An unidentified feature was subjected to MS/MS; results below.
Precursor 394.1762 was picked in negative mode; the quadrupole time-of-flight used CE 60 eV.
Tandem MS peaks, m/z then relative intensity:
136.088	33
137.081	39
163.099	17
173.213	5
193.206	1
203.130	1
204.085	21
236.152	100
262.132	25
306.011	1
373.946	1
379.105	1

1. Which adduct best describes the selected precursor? [M+Cl]-
2. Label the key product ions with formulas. 262.132 C12H16N5O2-; 236.152 C11H18N5O-; 163.099 C8H11N4-; 137.081 C6H9N4-; 136.088 C7H10N3-
3. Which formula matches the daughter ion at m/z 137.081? C6H9N4-
4. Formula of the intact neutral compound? C17H25N7O2
5. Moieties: amide; aniline nitrogen; imidazole; pyrimidine
6. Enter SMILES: n1(CC(=O)NC2CCOCC2Nc2cc(N(C)C)ncn2)cncc1C
